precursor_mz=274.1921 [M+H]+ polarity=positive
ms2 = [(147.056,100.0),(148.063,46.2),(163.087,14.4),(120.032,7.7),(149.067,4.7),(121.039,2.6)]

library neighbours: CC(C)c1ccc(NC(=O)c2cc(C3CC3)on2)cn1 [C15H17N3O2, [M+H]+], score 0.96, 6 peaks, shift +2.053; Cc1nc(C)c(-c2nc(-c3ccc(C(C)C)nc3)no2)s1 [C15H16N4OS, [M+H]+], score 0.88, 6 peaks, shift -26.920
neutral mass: 273.1841
candidate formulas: C13H24FN3O2 (-1.6 ppm), C16H23N3O (+2.6 ppm), C14H28NO2P (-3.4 ppm), C11H23F4N3 (+7.4 ppm), C13H27N3OS (-9.7 ppm); 7 CHNOPSFCl formulas within 10 ppm
formula: C16H23N3O
smiles: CC(C)c1ccc(NC(=O)N2CC(C3CCC3)C2)cn1
instrument: Bruker timsTOF Pro 2
collision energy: 60 eV
ccs: 176.1
